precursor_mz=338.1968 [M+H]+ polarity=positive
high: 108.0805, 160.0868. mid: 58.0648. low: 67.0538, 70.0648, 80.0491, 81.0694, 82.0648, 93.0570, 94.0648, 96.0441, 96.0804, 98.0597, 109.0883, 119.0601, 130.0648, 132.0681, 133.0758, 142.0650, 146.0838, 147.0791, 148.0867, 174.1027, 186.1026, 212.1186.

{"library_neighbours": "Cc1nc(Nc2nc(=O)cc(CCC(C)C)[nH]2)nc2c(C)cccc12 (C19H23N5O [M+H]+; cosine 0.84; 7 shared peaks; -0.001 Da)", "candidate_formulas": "C19H31NS2 (-0.8 ppm), C14H23F4N5 (+1.7 ppm), C19H23N5O (-2.2 ppm); 12 CHNOPSFCl formulas within 5 ppm", "formula": "C19H23N5O", "fragments": "160.0868 C9H10N3+, 108.0805 C7H10N+, 98.0597 C5H8NO+, 96.0804 C6H10N+, 94.0648 C6H8N+, 93.0570 C6H7N+, 58.0648 C3H8N+", "groups": "tertiary amine; benzene ring; pyrrolidine; imidazole", "smiles": "Cc1cc(CN2CC3CN(c4nc5ccccc5n4C)CC3C2)no1", "instrument": "Orbitrap ID-X", "collision_energy": "NCE 60"}
